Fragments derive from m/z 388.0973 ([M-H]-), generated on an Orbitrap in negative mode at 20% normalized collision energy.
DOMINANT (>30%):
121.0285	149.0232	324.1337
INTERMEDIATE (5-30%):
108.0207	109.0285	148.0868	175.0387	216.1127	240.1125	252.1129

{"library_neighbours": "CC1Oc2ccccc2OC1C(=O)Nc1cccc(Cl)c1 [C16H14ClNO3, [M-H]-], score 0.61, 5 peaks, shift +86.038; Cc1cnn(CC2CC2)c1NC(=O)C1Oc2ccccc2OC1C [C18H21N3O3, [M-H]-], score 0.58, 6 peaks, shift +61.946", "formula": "C18H19N3O5S", "smiles": "S1(=O)(=O)N(C)c2ccc(NC(=O)C3Oc4ccccc4OC3C)cc2N1C"}
